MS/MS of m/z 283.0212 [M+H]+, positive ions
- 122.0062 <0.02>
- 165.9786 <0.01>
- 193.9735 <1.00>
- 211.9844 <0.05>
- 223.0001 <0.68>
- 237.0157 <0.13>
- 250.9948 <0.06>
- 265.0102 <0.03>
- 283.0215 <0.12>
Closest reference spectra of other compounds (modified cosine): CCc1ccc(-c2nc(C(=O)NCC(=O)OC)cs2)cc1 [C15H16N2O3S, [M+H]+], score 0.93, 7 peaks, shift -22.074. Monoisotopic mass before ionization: 282.0133. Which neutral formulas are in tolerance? C8H11FN2O4S2 (-1.8 ppm), C11H10N2O3S2 (+2.3 ppm), C16H4F2O3 (+3.8 ppm), C13H8F2O3S (-8.1 ppm), C9HF3N6O2 (+9.3 ppm); 61 CHNOPSFCl formulas within 10 ppm. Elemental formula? C11H10N2O3S2. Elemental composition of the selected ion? C11H11N2O3S2+. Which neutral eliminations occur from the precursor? CH2O2 (formic acid (or H2O + CO)) to 237.0157. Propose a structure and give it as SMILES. COC(=O)CNC(=O)c1csc(-c2cccs2)n1. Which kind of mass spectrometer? Bruker timsTOF Pro 2. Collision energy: 20 eV. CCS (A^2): 161.6.
